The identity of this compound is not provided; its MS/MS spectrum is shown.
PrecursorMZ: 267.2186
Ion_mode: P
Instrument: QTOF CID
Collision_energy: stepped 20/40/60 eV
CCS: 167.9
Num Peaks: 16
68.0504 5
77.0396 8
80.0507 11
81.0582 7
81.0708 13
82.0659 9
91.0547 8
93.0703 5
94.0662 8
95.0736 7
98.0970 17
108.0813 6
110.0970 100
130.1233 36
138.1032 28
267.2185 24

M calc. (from [M+H]+): 267.2186 - 1.0073 = 266.2113 Da
My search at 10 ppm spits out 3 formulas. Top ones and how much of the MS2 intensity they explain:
C11H27FN4O2 -1.8 ppm, 20%
C14H26N4O +2.5 ppm, 78%
C7H23FN10 +8.3 ppm, 9%
Top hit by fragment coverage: C14H26N4O [+2.5 ppm, RDBE 4]
Sub-formulas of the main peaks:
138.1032 C7H12N3+, loss of C7H15NO
130.1233 C7H16NO+, loss of C7H11N3
110.0970 C7H12N+, loss of C7H15N3O
98.0970 C6H12N+, loss of C8H15N3O
94.0662 C6H8N+, loss of C8H19N3O
82.0659 C5H8N+, loss of C9H19N3O
81.0708 C6H9+, loss of C8H18N4O
80.0507 C5H6N+, loss of C9H21N3O
77.0396 C6H5+, loss of C8H22N4O
Fragment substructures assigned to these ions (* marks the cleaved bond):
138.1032 *C(C)c1cn(CCC)nn1
130.1233 *NC1CCCCC1OC
98.0970 *NC1CCCCC1*
94.0662 *NC1CCCCC1*
Output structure CCCn1cc(C(C)NC2CCCCC2OC)nn1, formula C14H26N4O.
